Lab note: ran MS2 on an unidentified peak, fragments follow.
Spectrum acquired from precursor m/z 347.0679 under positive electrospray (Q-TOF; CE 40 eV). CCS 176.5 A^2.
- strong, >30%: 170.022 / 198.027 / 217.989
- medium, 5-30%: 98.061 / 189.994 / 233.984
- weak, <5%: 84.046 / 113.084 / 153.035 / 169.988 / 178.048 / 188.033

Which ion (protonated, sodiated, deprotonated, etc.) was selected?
[M+H]+
What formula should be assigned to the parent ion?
C14H14F3N2O3S+
Neutral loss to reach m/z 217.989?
C6H11NO2
What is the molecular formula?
C14H13F3N2O3S
What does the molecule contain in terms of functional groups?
amide; nitrile; benzene ring; trifluoromethyl
Resolved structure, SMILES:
S(=O)(=O)(c1ccc(C#N)c(C(F)(F)F)c1)C(C)C(=O)NC1CC1
Exam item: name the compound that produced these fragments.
2-[4-cyano-3-(trifluoromethyl)benzenesulfonyl]-N-cyclopropylpropanamide
